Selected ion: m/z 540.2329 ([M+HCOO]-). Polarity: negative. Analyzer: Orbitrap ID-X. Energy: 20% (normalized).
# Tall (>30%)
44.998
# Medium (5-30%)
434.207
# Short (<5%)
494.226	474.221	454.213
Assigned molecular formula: C25H32F3N3O4. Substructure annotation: amide, alcohol, secondary amine, aniline nitrogen, benzene ring, trifluoromethyl. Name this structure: Silodosin. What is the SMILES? CC(Cc1cc2c(c(C(N)=O)c1)N(CCCO)CC2)NCCOc1ccccc1OCC(F)(F)F.
